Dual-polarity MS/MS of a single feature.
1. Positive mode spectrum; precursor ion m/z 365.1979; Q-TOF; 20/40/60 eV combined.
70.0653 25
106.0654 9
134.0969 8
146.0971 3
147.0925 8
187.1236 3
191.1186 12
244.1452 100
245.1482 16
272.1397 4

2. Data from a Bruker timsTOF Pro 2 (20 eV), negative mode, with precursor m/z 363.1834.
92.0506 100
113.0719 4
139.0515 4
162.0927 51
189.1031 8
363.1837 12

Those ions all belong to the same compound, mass 364.1906 from 365.1979 as [M+H]+; 364.1907 from 363.1834 as [M-H]-.
Question: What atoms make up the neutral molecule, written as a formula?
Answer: C21H24N4O2
Question: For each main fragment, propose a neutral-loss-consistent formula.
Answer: from the [M-H]- precursor, 189.1031 C11H13N2O-, 162.0927 C10H12NO-, 113.0719 C5H9N2O-, 92.0506 C6H6N-
Question: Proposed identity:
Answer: 2-({[3-(4-ethylphenyl)-1,2,4-oxadiazol-5-yl]methyl}amino)-2-methyl-N-phenylpropanamide
Question: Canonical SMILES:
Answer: c1(CC)ccc(-c2noc(CNC(C)(C)C(=O)Nc3ccccc3)n2)cc1
